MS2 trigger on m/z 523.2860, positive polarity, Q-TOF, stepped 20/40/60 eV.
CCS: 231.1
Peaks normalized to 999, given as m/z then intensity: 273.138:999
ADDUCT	[2M+Na]+
FORMULA	C14H19FN2O
PRECURSOR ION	C28H38F2N4NaO2+
